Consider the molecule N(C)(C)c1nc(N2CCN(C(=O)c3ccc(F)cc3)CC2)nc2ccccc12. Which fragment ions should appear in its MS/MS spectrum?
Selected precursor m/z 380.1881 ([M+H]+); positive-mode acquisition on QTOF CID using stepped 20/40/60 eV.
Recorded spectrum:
TALL: 123.025 [C7H4FO+] / 380.189 [C21H23FN5O+]
MEDIUM: 95.029 [C6H4F+] / 166.067 [C9H9FNO+] / 215.130 / 256.156 [C14H18N5+]
SHORT: 75.023 [C6H3+] / 172.088 / 189.114 / 192.083 [C11H11FNO+] / 201.114 / 362.178 [C21H21FN5+]
CCS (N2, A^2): 189.0
